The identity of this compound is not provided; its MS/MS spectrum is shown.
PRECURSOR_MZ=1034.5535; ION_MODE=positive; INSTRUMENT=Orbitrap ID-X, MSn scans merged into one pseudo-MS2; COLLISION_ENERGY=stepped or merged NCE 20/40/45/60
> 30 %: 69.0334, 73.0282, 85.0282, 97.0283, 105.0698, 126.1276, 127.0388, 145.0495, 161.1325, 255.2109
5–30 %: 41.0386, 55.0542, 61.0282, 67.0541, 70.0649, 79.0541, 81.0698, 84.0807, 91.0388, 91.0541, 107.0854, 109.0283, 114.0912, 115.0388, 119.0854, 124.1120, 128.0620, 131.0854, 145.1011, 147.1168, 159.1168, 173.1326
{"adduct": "[M+H]+", "formula": "C50H83NO21", "smiles": "CC1CCC2(NC1)OC1CC3C4CCC5CC(OC6OC(CO)C(OC7OC(CO)C(O)C(OC8OCC(O)C(O)C8O)C7OC7OC(CO)C(O)C(O)C7O)C(O)C6O)CCC5(C)C4CCC3(C)C1C2C", "name": "Tomatine", "main_family": "Solanaceae"}
